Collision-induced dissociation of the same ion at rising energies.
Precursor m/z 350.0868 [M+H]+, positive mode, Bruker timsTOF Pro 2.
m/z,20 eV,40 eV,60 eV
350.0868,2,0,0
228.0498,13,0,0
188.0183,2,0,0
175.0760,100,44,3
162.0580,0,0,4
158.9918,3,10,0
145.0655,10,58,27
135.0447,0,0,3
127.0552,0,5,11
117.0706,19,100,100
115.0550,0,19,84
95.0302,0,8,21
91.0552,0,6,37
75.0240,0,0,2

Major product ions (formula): 228.0498 C10H11FNO2S+; 158.9918 C6H4FO2S+; 95.0302 C6H4F+
What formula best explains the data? C17H16FNO4S
Proposed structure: O=S(=O)(c1ccc(F)cc1)N1CCCC1c1ccc2c(c1)OCO2
Proposed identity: 2-(1,3-dioxaindan-5-yl)-1-(4-fluorobenzenesulfonyl)pyrrolidine
